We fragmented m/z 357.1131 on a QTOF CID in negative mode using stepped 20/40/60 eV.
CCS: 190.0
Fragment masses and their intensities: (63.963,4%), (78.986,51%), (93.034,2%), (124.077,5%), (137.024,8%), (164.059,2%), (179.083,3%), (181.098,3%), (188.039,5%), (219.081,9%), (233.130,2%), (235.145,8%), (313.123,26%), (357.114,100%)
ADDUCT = [M-H]-
FORMULA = C15H22N2O6S
FRAGMENTS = 313.123 C14H21N2O4S-, 235.145 C13H19N2O2-, 219.081 C8H15N2O3S-, 137.024 C7H5O3-, 78.986 CH3O2S-
SMILES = Cc1oc(CN(C)C(=O)C2CCCCN2S(C)(=O)=O)cc1C(=O)O
